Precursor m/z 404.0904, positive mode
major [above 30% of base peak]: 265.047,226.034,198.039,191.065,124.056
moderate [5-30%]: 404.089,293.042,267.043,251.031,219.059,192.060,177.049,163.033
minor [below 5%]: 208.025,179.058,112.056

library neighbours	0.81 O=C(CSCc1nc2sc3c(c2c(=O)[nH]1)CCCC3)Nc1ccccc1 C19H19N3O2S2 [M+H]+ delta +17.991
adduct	[M+H]+
neutral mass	403.0824
formula	C19H18FN3O2S2
fragments	265.047 C12H13N2OS2+; 198.039 C9H9FNOS+; 124.056 C7H7FN+
smiles	O=C(CSCc1nc2sc3c(c2c(=O)[nH]1)CCCC3)Nc1ccc(F)cc1
instrument	Bruker timsTOF Pro 2
collision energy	20/40/60 eV combined
ccs	197.8
